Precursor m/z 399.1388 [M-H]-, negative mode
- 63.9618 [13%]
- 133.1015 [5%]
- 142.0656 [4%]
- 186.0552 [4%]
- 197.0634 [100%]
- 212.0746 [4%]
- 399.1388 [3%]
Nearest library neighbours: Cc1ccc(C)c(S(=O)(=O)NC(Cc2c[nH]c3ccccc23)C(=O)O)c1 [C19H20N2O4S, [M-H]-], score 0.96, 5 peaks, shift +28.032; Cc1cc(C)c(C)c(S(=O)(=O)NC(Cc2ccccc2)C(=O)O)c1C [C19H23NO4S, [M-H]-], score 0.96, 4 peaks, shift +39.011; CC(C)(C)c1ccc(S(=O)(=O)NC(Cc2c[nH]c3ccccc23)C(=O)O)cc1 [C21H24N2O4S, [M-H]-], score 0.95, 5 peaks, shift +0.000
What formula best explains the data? C21H24N2O4S
Precursor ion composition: C21H23N2O4S-
Note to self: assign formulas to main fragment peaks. 212.0746 C10H14NO2S-; 197.0634 C10H13O2S-; 186.0552 C11H8NO2-; 142.0656 C10H8N-; 133.1015 C10H13-; 63.9618 O2S-
Compound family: Benzene and substituted derivatives / Benzenesulfonamides
Molecular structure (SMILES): Cc1cc(C)c(C)c(S(=O)(=O)NC(Cc2c[nH]c3ccccc23)C(=O)O)c1C
What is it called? N-[(2,3,5,6-tetramethylphenyl)sulfonyl]tryptophan
Instrument: Orbitrap ID-X
Energy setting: NCE 30
